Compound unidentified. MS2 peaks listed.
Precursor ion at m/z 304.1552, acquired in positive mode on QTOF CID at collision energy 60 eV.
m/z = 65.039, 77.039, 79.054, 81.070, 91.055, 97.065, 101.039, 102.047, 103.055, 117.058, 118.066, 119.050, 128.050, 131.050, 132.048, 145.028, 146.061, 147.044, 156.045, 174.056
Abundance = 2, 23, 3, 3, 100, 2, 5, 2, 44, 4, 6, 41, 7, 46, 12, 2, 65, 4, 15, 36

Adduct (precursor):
[M+H]+
Molecular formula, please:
C17H21NO4
Molecular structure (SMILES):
C1CC(C)(NC(=O)c2oc3ccccc3c2COC)CCO1
Name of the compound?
3-(methoxymethyl)-N-(4-methyloxan-4-yl)-1-benzofuran-2-carboxamide
